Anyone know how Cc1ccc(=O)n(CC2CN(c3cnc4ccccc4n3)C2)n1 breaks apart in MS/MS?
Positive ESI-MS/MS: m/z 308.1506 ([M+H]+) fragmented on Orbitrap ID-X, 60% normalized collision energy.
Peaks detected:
# strong
198.103 [C12H12N3+] / 158.071 [C9H8N3+] / 147.055 [C8H7N2O+] / 69.033
# medium
183.079 / 163.087 [C9H11N2O+] / 151.087 [C8H11N2O+] / 135.092 [C8H11N2+] / 131.060 [C8H7N2+] / 129.045 [C8H5N2+] / 123.055 [C6H7N2O+] / 111.055 [C5H7N2O+]
